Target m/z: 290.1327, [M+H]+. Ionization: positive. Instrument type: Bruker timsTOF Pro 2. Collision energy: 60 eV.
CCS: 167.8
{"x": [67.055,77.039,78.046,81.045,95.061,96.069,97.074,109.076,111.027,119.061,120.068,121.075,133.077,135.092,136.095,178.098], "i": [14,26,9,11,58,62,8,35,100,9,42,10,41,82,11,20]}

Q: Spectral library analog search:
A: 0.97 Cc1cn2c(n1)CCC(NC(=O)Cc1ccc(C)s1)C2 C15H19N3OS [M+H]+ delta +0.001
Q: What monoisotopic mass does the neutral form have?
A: 289.1249
Q: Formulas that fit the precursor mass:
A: C15H19N3OS (+1.9 ppm), C8H16FN9S (+7.2 ppm), C17H17F2NO (-8.3 ppm); 27 CHNOPSFCl formulas within 10 ppm
Q: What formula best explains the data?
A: C15H19N3OS
Q: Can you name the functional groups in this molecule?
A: amide, thiophene, imidazole
Q: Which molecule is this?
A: N-{2-methyl-5H,6H,7H,8H-imidazo[1,2-a]pyridin-6-yl}-2-(thiophen-3-yl)propanamide
Q: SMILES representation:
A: s1ccc(C(C)C(=O)NC2CCc3nc(C)cn3C2)c1
